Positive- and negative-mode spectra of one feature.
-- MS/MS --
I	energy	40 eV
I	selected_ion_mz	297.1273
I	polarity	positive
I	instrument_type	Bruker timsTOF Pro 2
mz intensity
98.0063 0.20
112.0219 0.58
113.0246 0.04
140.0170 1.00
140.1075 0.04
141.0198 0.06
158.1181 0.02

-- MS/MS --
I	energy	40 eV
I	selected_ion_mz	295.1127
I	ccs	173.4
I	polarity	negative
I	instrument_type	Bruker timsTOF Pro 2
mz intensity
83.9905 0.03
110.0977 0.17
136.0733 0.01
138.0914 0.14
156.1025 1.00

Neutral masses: 296.1200 from 297.1273 as [M+H]+; 296.1200 from 295.1127 as [M-H]-.
formula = C14H20N2O3S
fragments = from the [M-H]- precursor, 156.1025 C8H14NO2-, 138.0914 C8H12NO-, 110.0977 C7H12N-, 83.9905 C3H2NS-
smiles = c1(CCC(=O)N2CCCCC2CCC(=O)O)nccs1
name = 3-{1-[3-(1,3-thiazol-2-yl)propanoyl]piperidin-2-yl}propanoic acid
